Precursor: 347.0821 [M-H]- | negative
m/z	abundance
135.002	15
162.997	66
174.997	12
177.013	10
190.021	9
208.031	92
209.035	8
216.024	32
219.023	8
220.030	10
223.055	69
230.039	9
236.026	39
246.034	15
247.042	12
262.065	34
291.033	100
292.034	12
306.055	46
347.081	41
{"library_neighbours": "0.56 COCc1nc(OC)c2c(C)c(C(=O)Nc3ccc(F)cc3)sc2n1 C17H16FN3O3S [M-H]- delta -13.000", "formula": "C15H16N4O4S", "smiles": "COCc1nc(OC)c2c(C)c(C(=O)Nc3conc3C)sc2n1", "instrument": "Bruker timsTOF Pro 2", "collision_energy": "20/40/60 eV combined", "ccs": "184.2"}
